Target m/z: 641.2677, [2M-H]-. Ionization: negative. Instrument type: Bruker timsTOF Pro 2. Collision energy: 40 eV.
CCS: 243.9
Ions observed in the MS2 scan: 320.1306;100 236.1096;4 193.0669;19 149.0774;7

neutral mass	321.1376
precursor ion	C34H39F2N2O8-
fragments	320.1306 C17H19FNO4-, 236.1096 C13H15FNO2-, 193.0669 C11H10FO2-, 149.0774 C10H10F-
formula	C17H20FNO4
rdbe	8
groups	carboxylic acid, amide, benzene ring, morpholine, aryl fluoride
smiles	O=C(O)CC1CN(C(=O)C2(c3ccc(F)cc3)CCC2)CCO1
